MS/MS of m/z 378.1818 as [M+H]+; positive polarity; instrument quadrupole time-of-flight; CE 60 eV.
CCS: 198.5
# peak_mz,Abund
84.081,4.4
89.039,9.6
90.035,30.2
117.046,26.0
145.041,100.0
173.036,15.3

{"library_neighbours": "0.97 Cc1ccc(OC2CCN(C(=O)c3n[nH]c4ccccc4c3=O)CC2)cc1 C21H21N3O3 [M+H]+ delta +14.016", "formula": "C22H23N3O3", "precursor_ion": "C22H24N3O3+", "fragments": "145.041 C8H5N2O+; 117.046 C7H5N2+; 90.035 C6H4N+", "diagnostic_ions": "84.081 = tetrahydropyridinium (piperidine type)", "smiles": "Cc1ccc(OC2CCN(C(=O)c3n[nH]c4ccccc4c3=O)CC2)cc1C", "name": "3-[4-(3,4-dimethylphenoxy)piperidine-1-carbonyl]-1,4-dihydrocinnolin-4-one"}
